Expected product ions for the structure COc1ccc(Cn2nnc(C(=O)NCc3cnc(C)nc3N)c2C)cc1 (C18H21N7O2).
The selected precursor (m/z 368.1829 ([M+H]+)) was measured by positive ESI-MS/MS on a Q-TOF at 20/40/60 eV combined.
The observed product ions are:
77.0395 3
81.0459 7
91.0554 3
121.0658 73
123.0801 13
165.0782 8
219.1123 6
368.1848 100
